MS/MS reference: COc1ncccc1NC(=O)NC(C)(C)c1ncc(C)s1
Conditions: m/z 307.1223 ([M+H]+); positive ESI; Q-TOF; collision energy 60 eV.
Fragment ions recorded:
> 30 %: 140.0534 [C7H10NS+],73.0106,100.0216 [C4H6NS+]
5–30 %: 112.0219,110.0475 [C5H6N2O+],142.0493
≤ 5 %: 75.0063,85.0105
Collision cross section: 169.2
